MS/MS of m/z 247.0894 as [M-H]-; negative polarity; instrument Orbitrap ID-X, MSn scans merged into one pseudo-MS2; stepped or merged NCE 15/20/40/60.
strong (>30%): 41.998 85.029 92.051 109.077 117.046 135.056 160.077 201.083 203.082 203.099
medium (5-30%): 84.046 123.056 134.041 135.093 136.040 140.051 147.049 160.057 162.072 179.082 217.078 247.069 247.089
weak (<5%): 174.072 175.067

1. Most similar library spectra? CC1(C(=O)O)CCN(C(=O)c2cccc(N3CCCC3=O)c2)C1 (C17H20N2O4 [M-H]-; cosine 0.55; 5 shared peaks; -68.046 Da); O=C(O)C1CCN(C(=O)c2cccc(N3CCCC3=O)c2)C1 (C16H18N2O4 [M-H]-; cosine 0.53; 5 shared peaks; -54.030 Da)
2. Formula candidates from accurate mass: C14H17O2P (+0.2 ppm), C15H17ClO (-0.5 ppm), C13H13FN2O2 (+2.3 ppm); 9 CHNOPSFCl formulas within 5 ppm
3. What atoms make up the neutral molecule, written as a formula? C13H13FN2O2
4. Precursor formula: C13H12FN2O2-
5. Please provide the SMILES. c1cc(F)ccc1-n1nc(C)c(CC(=O)O)c1C
